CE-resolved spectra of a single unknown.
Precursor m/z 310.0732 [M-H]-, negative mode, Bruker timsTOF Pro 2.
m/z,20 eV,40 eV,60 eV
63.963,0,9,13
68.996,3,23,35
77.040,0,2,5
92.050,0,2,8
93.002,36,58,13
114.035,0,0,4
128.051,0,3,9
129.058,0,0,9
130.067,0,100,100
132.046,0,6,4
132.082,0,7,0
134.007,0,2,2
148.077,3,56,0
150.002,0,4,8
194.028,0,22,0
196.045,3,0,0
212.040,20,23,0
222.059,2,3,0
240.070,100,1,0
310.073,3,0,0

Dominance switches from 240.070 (C11H14NO3S-) to 130.067 (C9H8N-) across the collision energy range.
formula	C12H16F3NO3S
smiles	CCS(=O)(=O)c1ccccc1NCC(C)(O)C(F)(F)F
